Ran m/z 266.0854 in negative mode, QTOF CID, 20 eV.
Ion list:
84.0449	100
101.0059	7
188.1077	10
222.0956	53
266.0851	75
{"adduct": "[M-H]-", "formula": "C13H17NO3S", "fragments": "222.0956 C12H16NOS-, 84.0449 C4H6NO-", "smiles": "Cc1cc(C(C)NC(=O)C2(C(=O)O)CC2)c(C)s1"}
